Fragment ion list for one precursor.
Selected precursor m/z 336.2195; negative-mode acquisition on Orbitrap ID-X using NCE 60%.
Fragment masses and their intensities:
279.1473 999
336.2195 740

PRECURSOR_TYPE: [M-H]-
If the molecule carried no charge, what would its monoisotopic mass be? 337.2266
Precursor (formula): C20H26N5-
What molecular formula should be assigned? C20H27N5
How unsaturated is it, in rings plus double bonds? 10
Which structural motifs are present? benzene ring; pyrimidine
Molecule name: N-butyl-2-(4-tert-butylphenyl)-5-methyl-[1,2,4]triazolo[1,5-a]pyrimidin-7-amine
Structure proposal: CCCCNc1cc(C)nc2nc(-c3ccc(C(C)(C)C)cc3)nn12
